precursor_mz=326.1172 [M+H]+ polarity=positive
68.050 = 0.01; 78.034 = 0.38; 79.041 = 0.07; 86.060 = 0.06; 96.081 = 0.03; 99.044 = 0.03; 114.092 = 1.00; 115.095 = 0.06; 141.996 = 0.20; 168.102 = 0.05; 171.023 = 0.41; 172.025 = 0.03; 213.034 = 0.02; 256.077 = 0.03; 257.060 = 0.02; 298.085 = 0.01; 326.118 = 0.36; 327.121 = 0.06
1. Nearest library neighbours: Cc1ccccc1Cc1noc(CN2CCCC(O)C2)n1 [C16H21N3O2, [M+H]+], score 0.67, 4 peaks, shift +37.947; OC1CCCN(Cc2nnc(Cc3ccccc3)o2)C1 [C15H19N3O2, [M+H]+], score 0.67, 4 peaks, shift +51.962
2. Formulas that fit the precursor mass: C14H19N3O4S (+0.9 ppm), C20H14F3N (+6.4 ppm), C13H22F2NO2PS (+6.9 ppm), C18H11N7 (+7.2 ppm), C10H21ClN5O3P (+8.8 ppm); 56 CHNOPSFCl formulas within 10 ppm
3. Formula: C14H19N3O4S
4. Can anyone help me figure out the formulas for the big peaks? 168.102 C9H14NO2+; 141.996 C5H4NO2S+; 114.092 C6H12NO+; 86.060 C4H8NO+; 78.034 C5H4N+
5. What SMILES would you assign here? O=C(CCNS(=O)(=O)c1cccnc1)N1CCOCC12CC2
6. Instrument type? Bruker timsTOF Pro 2
7. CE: stepped 20/40/60 eV
8. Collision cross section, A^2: 174.6
